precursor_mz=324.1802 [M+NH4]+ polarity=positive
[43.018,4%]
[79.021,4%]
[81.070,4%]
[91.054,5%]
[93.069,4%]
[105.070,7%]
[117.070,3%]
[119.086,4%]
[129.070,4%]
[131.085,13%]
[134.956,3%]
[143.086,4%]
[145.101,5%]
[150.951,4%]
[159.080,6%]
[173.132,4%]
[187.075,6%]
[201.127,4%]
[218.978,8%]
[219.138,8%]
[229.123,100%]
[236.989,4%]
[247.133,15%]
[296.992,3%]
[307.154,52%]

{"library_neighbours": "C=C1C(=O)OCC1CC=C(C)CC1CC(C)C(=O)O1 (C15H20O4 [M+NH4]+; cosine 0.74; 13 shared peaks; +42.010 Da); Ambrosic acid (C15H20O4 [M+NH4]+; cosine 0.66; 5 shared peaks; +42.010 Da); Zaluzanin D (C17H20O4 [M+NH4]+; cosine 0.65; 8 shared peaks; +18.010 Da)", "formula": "C17H22O5", "fragments": "307.154 C17H23O5+; 247.133 C15H19O3+; 229.123 C15H17O2+; 219.138 C14H19O2+; 187.075 C12H11O2+; 159.080 C11H11O+; 131.085 C10H11+; 105.070 C8H9+", "np_class": "Terpenoids / Sesquiterpenoids / Eudesmane sesquiterpenoids", "smiles": "C=C1CCC(OC(C)=O)C2(C)CC3(O)OC(=O)C(C)=C3CC12", "name": "(9a-hydroxy-3,8a-dimethyl-5-methylidene-2-oxo-4,4a,6,7,8,9-hexahydrobenzo[f][1]benzofuran-8-yl) acetate", "main_genus": "Smyrnium", "instrument": "Orbitrap ID-X", "collision_energy": "NCE 15/20/60 merged"}
